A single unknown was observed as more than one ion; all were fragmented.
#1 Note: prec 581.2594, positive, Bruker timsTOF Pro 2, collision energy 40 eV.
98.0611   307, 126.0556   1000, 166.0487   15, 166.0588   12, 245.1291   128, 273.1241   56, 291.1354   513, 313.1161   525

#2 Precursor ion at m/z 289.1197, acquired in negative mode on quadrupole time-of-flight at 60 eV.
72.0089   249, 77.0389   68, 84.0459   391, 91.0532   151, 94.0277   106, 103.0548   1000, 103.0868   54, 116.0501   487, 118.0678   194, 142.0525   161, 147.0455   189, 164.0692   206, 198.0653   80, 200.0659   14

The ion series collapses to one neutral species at 290.1261 from 581.2594 as [2M+H]+; 290.1270 from 289.1197 as [M-H]-.
formula: C15H18N2O4
fragments: from the [2M+H]+ precursor, 291.1354 C15H19N2O4+, 273.1241 C15H17N2O3+, 245.1291 C14H17N2O2+, 126.0556 C6H8NO2+, 98.0611 C5H8NO+
name: 2-[2-(2-oxopyrrolidin-1-yl)acetamido]-3-phenylpropanoic acid
smiles: O=C(CN1CCCC1=O)NC(Cc1ccccc1)C(=O)O
